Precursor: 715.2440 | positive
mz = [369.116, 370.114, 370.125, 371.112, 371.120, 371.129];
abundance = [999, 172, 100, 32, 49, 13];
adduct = [2M+Na]+
formula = C17H19FN4OS
instrument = Bruker timsTOF Pro 2
collision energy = 20/40/60 eV combined
ccs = 254.7
